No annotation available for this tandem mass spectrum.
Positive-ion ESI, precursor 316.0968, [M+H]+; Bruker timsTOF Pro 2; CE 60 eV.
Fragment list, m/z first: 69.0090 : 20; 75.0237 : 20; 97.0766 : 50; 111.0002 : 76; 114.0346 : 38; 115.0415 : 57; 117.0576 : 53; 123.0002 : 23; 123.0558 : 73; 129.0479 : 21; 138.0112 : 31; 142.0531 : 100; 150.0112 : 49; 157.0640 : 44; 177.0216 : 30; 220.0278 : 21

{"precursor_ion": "C15H15ClN5O+", "formula": "C15H14ClN5O", "rdbe": "11", "smiles": "Cc1cc(C(=O)Nc2ccn(-c3ccccc3Cl)n2)n(C)n1"}
